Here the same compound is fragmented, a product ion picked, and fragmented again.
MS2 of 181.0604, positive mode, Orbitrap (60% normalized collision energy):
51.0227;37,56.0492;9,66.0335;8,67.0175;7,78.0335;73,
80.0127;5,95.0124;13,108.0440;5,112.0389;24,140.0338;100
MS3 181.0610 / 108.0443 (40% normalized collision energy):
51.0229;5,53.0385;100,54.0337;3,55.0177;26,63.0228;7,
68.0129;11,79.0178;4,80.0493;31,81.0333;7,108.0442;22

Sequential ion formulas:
C8H9N2O3+, minus C2H3NO2 gives C6H6NO+
Question: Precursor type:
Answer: [M+H]+
Question: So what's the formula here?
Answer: C8H8N2O3
Question: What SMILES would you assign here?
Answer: CNC(=O)c1ccc(C(=O)O)cn1
